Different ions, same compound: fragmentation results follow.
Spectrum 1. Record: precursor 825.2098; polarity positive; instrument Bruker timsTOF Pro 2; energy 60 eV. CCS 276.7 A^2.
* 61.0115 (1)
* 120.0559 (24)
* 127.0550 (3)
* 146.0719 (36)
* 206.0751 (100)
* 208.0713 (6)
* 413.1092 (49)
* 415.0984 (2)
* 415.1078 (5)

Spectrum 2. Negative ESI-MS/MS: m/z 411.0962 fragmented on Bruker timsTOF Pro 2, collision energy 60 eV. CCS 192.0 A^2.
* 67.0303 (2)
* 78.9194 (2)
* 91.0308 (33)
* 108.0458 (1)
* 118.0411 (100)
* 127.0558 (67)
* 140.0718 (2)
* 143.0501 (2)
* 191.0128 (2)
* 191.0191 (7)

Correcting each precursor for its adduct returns 412.1013 from 825.2098 as [2M+H]+; 412.1035 from 411.0962 as [M-H]-.
1. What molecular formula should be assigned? C20H20N4O2S2
2. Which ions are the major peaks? from the [2M+H]+ precursor, 206.0751 C10H12N3S+, 146.0719 C8H8N3+, 127.0550 C10H7+, 120.0559 C6H6N3+
3. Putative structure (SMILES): CSCCC(NS(=O)(=O)c1cccc2ccccc12)c1nnc2ccccn12
